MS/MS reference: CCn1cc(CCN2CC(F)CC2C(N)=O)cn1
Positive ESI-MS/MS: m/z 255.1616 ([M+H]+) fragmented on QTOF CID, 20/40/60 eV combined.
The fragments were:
Large (over 30%): 95.0609 [C5H7N2+] 123.0924. Medium (5 to 30%): 210.1410 [C11H17FN3+] 255.1624 [C12H20FN4O+]. Small (up to 5%): 68.0505 [C4H6N+].
